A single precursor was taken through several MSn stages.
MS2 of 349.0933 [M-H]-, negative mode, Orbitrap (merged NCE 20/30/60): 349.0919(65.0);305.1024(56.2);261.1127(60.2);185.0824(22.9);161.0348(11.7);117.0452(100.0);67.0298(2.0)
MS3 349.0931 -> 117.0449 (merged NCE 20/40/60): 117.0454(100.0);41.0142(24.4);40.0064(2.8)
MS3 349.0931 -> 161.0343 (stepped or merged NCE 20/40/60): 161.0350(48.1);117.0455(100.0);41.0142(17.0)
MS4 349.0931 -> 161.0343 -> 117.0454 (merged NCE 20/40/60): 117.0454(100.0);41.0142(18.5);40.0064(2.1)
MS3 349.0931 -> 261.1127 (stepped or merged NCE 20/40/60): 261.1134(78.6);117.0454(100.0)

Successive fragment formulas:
C18H13N4O4- -(C2O4)-> C16H13N4-
Q: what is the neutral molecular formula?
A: C18H14N4O4
Q: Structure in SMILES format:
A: O=C(O)c1ccc(Nc2nccc(Nc3cccc(C(=O)O)c3)n2)cc1
